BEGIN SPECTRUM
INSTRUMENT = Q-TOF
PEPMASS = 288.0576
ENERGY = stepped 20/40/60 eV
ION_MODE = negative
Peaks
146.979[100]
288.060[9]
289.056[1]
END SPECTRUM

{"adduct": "[M-H]-", "formula": "C11H16ClN3O2S", "fragments": "146.979 C4H4ClN2S-", "groups": "urea; aryl chloride", "smiles": "c1(C)nsc(NC(=O)NC2(C)CCOCC2)c1Cl"}
